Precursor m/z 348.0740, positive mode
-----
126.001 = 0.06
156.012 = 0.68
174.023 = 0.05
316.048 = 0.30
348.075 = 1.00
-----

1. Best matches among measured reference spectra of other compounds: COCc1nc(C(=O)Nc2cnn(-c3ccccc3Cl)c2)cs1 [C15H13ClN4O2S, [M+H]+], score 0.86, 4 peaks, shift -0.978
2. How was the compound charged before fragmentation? [M+H]+
3. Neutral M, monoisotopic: 347.0664
4. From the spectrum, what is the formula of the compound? C12H12F3N5O2S
5. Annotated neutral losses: CH4O (methanol) to 316.048
6. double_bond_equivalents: 8
7. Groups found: amide; methoxy; thiazole; trifluoromethyl
8. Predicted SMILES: COCc1nc(C(=O)N2CCn3c(nnc3C(F)(F)F)C2)cs1
9. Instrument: Bruker timsTOF Pro 2
10. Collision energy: 20 eV
11. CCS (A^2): 166.2
